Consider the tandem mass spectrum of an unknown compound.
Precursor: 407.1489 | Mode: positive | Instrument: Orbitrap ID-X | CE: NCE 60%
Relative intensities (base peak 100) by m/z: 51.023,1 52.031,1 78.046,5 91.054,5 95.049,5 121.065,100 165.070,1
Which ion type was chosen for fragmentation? [M+H]+. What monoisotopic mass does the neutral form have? 406.1416. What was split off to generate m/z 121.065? C16H14O5. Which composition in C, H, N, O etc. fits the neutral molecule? C24H22O6. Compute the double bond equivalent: 14. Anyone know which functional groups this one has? alcohol, methoxy, benzene ring. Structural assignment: COc1ccc(COc2cc3oc(=O)c4cc(C(C)O)ccc4c3cc2OC)cc1. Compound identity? Palomid 529.
